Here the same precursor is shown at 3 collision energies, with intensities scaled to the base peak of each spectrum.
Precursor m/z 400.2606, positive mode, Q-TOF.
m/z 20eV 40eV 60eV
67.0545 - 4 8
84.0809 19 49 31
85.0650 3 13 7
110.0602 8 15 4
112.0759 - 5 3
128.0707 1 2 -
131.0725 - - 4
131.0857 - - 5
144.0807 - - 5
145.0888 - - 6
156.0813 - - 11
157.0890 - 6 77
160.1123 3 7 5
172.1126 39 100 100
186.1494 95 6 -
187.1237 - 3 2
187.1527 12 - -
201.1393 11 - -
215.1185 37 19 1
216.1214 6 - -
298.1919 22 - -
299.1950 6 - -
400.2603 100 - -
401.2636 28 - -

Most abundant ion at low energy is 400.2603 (C23H34N3O3+); at high energy it is 172.1126 (C12H14N+).
Which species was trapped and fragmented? [M+H]+. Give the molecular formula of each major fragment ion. 298.1919 C18H24N3O+, 215.1185 C13H15N2O+, 186.1494 C10H20NO2+, 172.1126 C12H14N+, 157.0890 C11H11N+, 156.0813 C11H10N+, 110.0602 C6H8NO+, 85.0650 C5H9O+. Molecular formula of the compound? C23H33N3O3. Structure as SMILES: C(=O)(NCCc1cn(C)c2cc(C)ccc12)N1CCC(OCC2CCCO2)CC1.
